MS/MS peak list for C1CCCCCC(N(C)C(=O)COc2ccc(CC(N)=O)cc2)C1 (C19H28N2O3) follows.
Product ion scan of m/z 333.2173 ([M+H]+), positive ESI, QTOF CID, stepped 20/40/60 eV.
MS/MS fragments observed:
MEDIUM (5-30%): [69.0698 / 72.0445 / 107.0494 / 121.0651 / 134.0366 / 147.0447 / 182.1544 / 288.1962]
TALL (30-100%): [178.0867 / 206.0817 / 223.1081 / 333.2177]
Collision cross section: 190.5
